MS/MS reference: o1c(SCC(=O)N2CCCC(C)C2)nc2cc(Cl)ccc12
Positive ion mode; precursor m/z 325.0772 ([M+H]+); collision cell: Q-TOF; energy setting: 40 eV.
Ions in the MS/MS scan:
| m/z | rel. int. | ion |
|---|---|---|
| 83.0857 | 6 | C6H11+ |
| 98.0965 | 88 | C6H12N+ |
| 100.1121 | 26 | C6H14N+ |
| 102.0341 | 6 | C7H4N+ |
| 110.9997 | 17 |  |
| 112.1123 | 45 | C7H14N+ |
| 126.0916 | 7 | C7H12NO+ |
| 138.0108 | 16 |  |
| 144.0846 | 24 | C7H14NS+ |
| 154.0057 | 30 | C7H5ClNO+ |
| 172.0798 | 15 | C8H14NOS+ |
| 197.9781 | 100 | C8H5ClNOS+ |
| 225.9730 | 25 | C9H5ClNO2S+ |
